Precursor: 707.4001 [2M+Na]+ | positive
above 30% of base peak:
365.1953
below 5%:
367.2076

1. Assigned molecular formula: C19H26N4O2
2. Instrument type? Bruker timsTOF Pro 2
3. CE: 40 eV
4. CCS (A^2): 253.6
